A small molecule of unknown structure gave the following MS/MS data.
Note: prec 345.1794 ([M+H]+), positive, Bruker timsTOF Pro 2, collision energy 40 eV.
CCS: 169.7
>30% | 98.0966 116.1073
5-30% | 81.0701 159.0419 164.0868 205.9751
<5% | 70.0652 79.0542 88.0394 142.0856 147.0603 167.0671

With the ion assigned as [M+H]+, the free molecule has mass 345.1794 - 1.0073 = 344.1721.
Filtering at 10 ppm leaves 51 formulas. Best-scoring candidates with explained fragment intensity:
C12H21FN8O3 +0.2 ppm, 95%
C17H23F3N2O2 +2.8 ppm, 95%
C15H20N8O2 +3.5 ppm, 90%
C16H25FN2O5 -7.6 ppm, 93%
Both C17H23F3N2O2 and C12H21FN8O3 annotate the same product ions, yet the formula is C17H23F3N2O2 (+2.8 ppm, RDBE 6).
MS2 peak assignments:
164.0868 C10H11FN+, loss of C7H13F2NO2
159.0419 C8H6F3+, loss of C9H18N2O2
147.0603 C10H8F+, loss of C7H16F2N2O2
142.0856 C7H12NO2+, loss of C10H12F3N
116.1073 C6H14NO+, loss of C11H10F3NO
98.0966 C6H12N+, loss of C11H12F3NO2
81.0701 C6H9+, loss of C11H15F3N2O2
70.0652 C4H8N+, loss of C13H16F3NO2
So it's CC(Cc1ccccc1C(F)(F)F)NC(=O)N1CCCC(CO)C1, which fits C17H23F3N2O2.
